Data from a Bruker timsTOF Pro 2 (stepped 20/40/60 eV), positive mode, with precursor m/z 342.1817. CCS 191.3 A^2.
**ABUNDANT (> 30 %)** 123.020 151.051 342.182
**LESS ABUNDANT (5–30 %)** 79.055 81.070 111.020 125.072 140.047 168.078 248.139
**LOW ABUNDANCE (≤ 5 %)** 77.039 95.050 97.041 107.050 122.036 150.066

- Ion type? [M+H]+
- Neutral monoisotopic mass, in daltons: 341.1739
- Looking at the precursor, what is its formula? C19H24N3O3+
- What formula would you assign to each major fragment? 248.139 C13H18N3O2+; 168.078 C7H10N3O2+; 151.051 C7H7N2O2+; 140.047 C5H6N3O2+; 123.020 C5H3N2O2+; 111.020 C4H3N2O2+; 81.070 C6H9+; 79.055 C6H7+
- What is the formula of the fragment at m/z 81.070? C6H9+
- Mass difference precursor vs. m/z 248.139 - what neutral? C6H6O
- Any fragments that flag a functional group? 77.039 = phenyl
- Neutral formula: C19H23N3O3
- Rings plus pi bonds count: 10
- What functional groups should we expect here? amide, benzene ring, pyrazole
- In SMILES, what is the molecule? O=C(NC1CCC(Oc2ccccc2)CC1)c1cnn2c1OCCC2
